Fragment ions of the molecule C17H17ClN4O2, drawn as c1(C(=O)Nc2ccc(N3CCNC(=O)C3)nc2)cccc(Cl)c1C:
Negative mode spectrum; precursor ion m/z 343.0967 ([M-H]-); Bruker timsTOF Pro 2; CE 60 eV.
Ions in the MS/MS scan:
'105.0337': 329 (C7H5O-)
'106.0403': 221 (C5H4N3-)
'134.0343': 1000 (C6H4N3O-)
'134.0373': 242
'146.0351': 86 (C7H4N3O-)
'148.0513': 906 (C7H6N3O-)
'158.0342': 189 (C8H4N3O-)
'187.0617': 91 (C9H7N4O-)
'189.0786': 92 (C9H9N4O-)
'219.0444': 82
'272.0557': 40
